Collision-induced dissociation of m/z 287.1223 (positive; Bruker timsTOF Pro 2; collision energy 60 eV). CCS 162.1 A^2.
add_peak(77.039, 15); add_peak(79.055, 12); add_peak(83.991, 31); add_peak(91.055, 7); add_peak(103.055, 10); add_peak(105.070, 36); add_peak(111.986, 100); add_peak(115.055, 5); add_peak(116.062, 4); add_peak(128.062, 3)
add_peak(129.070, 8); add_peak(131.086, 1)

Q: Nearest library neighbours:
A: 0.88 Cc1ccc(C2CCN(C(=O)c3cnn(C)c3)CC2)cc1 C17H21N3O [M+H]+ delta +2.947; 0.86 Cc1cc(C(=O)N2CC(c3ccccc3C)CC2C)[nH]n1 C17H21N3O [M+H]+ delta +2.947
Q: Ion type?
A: [M+H]+
Q: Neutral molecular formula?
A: C16H18N2OS
Q: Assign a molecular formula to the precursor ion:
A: C16H19N2OS+
Q: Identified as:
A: 4-{2-[(4-methylphenyl)methyl]pyrrolidine-1-carbonyl}-1,3-thiazole
Q: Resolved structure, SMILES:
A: Cc1ccc(CC2CCCN2C(=O)c2cscn2)cc1
